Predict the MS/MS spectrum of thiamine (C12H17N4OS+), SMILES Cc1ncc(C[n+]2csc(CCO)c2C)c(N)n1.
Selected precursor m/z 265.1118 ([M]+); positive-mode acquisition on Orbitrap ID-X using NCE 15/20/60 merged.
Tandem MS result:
122.0712:100[C6H8N3+] 81.0445:30 144.0478:27[C6H10NOS+] 42.0337:16 113.0292:5[C5H7NS+] 126.0370:3[C6H8NS+] 80.0492:3 54.0337:3 265.1118:3[C12H17N4OS+]
